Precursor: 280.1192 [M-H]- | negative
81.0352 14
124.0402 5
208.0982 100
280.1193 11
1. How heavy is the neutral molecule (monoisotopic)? 281.1263
2. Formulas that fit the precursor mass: C14H19NO5 (+0.5 ppm), C8H20N5O4P (+4.2 ppm), C15H20FNOS (+5.4 ppm), C12H24FNOS2 (-6.6 ppm), C12H16FN5O2 (-8.3 ppm); 15 CHNOPSFCl formulas within 10 ppm
3. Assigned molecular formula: C14H19NO5
4. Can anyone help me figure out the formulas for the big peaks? 208.0982 C11H14NO3-; 124.0402 C6H6NO2-; 81.0352 C5H5O-
5. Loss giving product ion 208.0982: C3H4O2
6. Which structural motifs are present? carboxylic acid; amide; furan
7. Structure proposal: Cc1cc(C(=O)N(CCC(=O)O)CC2CCCO2)co1
8. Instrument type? Bruker timsTOF Pro 2
9. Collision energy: stepped 20/40/60 eV
10. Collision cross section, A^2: 171.1
